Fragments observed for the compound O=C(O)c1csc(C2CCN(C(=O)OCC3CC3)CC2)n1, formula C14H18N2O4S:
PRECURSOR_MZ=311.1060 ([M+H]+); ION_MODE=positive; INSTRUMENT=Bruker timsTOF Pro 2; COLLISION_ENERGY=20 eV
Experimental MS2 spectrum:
s (over 30%):
239.049 [C10H11N2O3S+]
m (5 to 30%):
213.070 [C9H13N2O2S+]	221.038 [C10H9N2O2S+]	267.117 [C13H19N2O2S+]	293.096 [C14H17N2O3S+]	311.107 [C14H19N2O4S+]
w (up to 5%):
195.059 [C9H11N2OS+]	196.044 [C9H10NO2S+]	249.107 [C13H17N2OS+]
Ion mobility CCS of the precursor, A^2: 163.8
